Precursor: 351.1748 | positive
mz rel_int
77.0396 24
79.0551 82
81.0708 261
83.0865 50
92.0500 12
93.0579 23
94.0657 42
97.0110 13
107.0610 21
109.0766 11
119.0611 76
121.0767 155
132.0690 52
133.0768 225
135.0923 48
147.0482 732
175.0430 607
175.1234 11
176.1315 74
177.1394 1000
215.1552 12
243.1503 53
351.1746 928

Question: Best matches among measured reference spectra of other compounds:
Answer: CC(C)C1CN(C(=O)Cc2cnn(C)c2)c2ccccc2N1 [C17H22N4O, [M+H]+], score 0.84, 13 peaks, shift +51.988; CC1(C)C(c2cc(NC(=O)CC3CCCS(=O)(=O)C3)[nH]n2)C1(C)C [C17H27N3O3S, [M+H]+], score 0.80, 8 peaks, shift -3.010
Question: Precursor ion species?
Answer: [M+H]+
Question: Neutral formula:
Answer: C18H26N2O3S
Question: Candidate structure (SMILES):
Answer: C1C(C(C)C)Nc2ccccc2N1C(=O)CC1CCCS(=O)(=O)C1
Question: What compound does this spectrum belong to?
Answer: 3-{2-oxo-2-[3-(propan-2-yl)-1,2,3,4-tetrahydroquinoxalin-1-yl]ethyl}-1lambda6-thiane-1,1-dione
Question: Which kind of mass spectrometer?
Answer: Bruker timsTOF Pro 2
Question: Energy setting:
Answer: stepped 20/40/60 eV
Question: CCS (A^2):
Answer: 177.6
